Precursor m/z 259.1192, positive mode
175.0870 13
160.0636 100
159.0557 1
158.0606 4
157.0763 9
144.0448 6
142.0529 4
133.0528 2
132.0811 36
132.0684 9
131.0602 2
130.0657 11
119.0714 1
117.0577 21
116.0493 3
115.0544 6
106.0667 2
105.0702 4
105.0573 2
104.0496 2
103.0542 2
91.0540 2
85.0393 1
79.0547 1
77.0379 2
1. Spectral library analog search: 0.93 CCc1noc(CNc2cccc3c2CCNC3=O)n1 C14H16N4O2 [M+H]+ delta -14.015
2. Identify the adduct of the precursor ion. [M+H]+
3. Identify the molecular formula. C13H14N4O2
4. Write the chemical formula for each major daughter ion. 175.0870 C10H11N2O+; 160.0636 C9H8N2O+; 132.0811 C9H10N+; 130.0657 C9H8N+; 117.0577 C8H7N+
5. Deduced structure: Cc1noc(CNc2cccc3c2CCNC3=O)n1
6. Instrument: Bruker timsTOF Pro 2
7. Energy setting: 40 eV
8. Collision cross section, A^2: 161.7
